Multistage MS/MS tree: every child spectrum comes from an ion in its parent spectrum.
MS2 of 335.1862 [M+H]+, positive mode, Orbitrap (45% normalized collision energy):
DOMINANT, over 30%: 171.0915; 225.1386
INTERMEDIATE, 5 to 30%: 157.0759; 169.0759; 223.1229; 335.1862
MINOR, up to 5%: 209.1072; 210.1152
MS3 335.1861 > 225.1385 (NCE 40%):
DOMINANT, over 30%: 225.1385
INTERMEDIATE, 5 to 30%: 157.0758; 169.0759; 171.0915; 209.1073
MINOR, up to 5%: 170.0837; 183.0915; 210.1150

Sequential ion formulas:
C20H23N4O+ -(C5H6N2O)-> C15H17N2+
1. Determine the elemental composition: C20H22N4O
2. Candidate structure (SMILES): Cc1cnc(OCC2CCCN(c3ccnc4ccccc34)C2)nc1
